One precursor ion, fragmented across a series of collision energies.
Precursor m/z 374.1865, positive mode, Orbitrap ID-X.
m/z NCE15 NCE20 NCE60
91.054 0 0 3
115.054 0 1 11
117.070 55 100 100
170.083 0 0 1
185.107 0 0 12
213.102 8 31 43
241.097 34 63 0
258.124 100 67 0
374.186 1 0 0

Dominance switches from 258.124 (C14H16N3O2+) to 117.070 (C9H9+) across the collision energy range.
How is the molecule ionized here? [M+H]+. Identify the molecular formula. C23H23N3O2. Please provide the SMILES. O=C(CN1C(=O)C2CCCC2=Nc2ccccc21)NC1CCc2ccccc21.
